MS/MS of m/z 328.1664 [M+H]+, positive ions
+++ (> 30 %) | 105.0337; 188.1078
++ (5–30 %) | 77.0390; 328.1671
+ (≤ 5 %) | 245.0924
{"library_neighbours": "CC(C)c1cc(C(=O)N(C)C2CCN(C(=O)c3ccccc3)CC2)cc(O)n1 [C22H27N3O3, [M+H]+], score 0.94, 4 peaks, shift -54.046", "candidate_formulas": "C11H21N9OS (+0.4 ppm), C16H26NO4P (-2.5 ppm), C18H21N3O3 (+2.5 ppm), C10H25N5O5S (+4.5 ppm), C13H30ClN3S2 (+6.6 ppm); 36 CHNOPSFCl formulas within 10 ppm", "formula": "C18H21N3O3", "fragments": "188.1078 C12H14NO+; 105.0337 C7H5O+; 77.0390 C6H5+", "smiles": "c1(C2CCCO2)nnc(C2CCCCN2C(=O)c2ccccc2)o1", "instrument": "Bruker timsTOF Pro 2", "collision_energy": "stepped 20/40/60 eV", "ccs": "179.3"}
